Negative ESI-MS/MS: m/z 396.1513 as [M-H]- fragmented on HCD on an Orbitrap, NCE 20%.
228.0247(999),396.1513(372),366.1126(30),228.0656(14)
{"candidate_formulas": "C15H18F3N9O (-0.2 ppm), C17H21F6N3O (-0.8 ppm), C11H24ClN9O5 (-0.8 ppm), C16H26ClF2N3O4 (+1.5 ppm); 52 CHNOPSFCl formulas within 5 ppm", "formula": "C17H21F6N3O", "fragments": "228.0247 C8H4F6N-", "smiles": "CN(C)C1CCCCC1NC(=O)Nc1cc(C(F)(F)F)cc(C(F)(F)F)c1"}
